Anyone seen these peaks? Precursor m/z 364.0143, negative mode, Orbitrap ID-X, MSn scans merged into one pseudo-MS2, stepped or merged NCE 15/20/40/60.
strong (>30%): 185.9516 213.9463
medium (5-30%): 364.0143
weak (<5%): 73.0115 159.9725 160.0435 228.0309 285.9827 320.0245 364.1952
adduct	[M-H]-
formula	C17H13Cl2NO4
precursor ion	C17H12Cl2NO4-
smiles	COc1ccc(C(=O)CC2(O)C(=O)Nc3c(Cl)ccc(Cl)c32)cc1
name	YK-4-279
